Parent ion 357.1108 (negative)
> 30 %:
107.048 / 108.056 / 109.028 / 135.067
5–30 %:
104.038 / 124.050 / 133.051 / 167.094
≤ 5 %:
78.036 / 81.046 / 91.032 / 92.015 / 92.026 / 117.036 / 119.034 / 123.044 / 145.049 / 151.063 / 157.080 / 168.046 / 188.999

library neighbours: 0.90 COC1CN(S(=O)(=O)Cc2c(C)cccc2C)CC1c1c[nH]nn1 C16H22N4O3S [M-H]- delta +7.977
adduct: [M-H]-
formula: C18H19ClN4O2
rdbe: 11
groups: methoxy, tertiary amine, benzene ring, pyrrolidine, furan, aryl chloride
smiles: COC1CN(Cc2ccc(-c3ccccc3Cl)o2)CC1c1c[nH]nn1
instrument: Bruker timsTOF Pro 2
collision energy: 60 eV
ccs: 186.8
